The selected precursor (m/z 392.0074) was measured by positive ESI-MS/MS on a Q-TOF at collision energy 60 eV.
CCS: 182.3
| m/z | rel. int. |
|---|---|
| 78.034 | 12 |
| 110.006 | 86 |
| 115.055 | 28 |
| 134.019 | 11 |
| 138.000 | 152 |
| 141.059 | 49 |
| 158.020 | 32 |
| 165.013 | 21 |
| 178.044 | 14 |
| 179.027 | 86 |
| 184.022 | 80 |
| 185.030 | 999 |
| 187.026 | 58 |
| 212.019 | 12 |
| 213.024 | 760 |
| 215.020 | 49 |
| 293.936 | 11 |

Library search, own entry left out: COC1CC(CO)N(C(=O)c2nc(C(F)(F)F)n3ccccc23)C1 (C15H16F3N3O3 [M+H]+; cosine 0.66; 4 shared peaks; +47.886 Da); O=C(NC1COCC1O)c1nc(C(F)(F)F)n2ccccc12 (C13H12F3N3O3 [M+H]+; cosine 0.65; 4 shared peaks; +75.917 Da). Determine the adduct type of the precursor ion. [M+H]+. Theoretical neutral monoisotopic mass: 390.9990. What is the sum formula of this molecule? C16H14BrN3O2S. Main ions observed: 185.030 C11H7NS+, 184.022 C11H6NS+, 179.027 C8H7N2OS+, 138.000 C6H4NOS+, 110.006 C5H4NS+. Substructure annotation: amide; lactam; benzene ring; pyridine; piperazine; aryl bromide. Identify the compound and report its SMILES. O=C1CN(C(=O)c2cccnc2Sc2ccc(Br)cc2)CCN1.
